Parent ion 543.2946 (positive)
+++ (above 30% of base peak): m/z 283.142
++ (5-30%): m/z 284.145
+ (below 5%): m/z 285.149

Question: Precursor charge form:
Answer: [2M+Na]+
Question: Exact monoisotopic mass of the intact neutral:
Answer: 260.1525
Question: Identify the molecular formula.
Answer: C15H20N2O2
Question: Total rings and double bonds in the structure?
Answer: 7
Question: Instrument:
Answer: Bruker timsTOF Pro 2
Question: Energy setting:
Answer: 20 eV
Question: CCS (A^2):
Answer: 237.9
